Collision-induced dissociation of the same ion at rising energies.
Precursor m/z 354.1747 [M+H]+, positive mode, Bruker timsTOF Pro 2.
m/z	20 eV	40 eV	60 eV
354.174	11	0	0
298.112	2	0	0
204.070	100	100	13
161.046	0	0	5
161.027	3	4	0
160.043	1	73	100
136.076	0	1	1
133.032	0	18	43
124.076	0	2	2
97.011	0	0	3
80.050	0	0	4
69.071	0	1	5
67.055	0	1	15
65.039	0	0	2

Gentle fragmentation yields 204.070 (C8H14NO3S+) as the main ion, while stronger fragmentation makes 160.043 (C6H10NO2S+) the main ion.
formula	C18H27NO4S
smiles	C(C)(C)(C)c1cccc(OCCNC(=O)C2CCS(=O)(=O)CC2)c1
